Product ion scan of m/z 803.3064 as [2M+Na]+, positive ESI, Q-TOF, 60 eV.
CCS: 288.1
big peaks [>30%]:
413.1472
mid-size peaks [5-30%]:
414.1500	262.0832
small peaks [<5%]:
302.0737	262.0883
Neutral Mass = 390.1580
Precursor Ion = C46H44N4NaO8+
Fragments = 413.1472 C23H22N2NaO4+; 262.0832 C15H13NNaO2+
Formula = C23H22N2O4
Rdbe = 14
Groups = carboxylic acid, amide, benzene ring, piperidine
Smiles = Cc1ccc(-c2cnc(-c3ccccc3C(=O)N3CCC(C(=O)O)CC3)o2)cc1
Name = 1-{2-[5-(4-methylphenyl)-1,3-oxazol-2-yl]benzoyl}piperidine-4-carboxylic acid
